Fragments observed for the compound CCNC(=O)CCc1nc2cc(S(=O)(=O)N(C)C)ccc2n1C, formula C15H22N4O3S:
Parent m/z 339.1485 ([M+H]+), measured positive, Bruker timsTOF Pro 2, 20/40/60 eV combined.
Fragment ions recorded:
peak_mz = [144.0690, 145.0764, 157.0765, 158.0845, 161.0715, 185.0951, 186.0798, 209.0387, 252.0809, 266.0962, 294.0924, 339.1494];
i = [15, 12, 3, 12, 11, 3, 58, 5, 2, 2, 100, 50];
label = ["C9H8N2+", "C9H9N2+", "C10H9N2+", "C10H10N2+", "", "", "C11H10N2O+", "C9H9N2O2S+", "C11H14N3O2S+", "C12H16N3O2S+", "C13H16N3O3S+", "C15H23N4O3S+"]
